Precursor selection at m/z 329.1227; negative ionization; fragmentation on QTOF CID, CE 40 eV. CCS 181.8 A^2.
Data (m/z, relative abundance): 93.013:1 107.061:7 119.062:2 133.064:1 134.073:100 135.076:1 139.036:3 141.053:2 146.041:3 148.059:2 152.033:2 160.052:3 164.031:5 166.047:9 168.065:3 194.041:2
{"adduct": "[M-H]-", "formula": "C17H16F2N4O", "smiles": "O=C(Nc1cnc(C2CC2)nc1)N1CCc2c(F)cc(F)cc2C1", "name": "N-(2-cyclopropylpyrimidin-5-yl)-5,7-difluoro-1,2,3,4-tetrahydroisoquinoline-2-carboxamide"}
